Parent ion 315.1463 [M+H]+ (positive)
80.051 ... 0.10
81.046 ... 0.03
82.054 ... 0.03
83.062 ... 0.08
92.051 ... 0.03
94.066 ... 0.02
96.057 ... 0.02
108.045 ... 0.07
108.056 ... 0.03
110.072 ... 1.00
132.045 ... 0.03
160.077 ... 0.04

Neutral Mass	314.1379
Formula	C16H18N4O3
Fragments	160.077 C10H10NO+, 110.072 C5H8N3+, 108.045 C6H6NO+, 83.062 C4H7N2+, 80.051 C5H6N+
Smiles	Cn1cc(N2CC(C(=O)Nc3ccccc3O)CCC2=O)cn1
Name	N-(2-hydroxyphenyl)-1-(1-methyl-1H-pyrazol-4-yl)-6-oxopiperidine-3-carboxamide
Instrument	Bruker timsTOF Pro 2
Collision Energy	60 eV
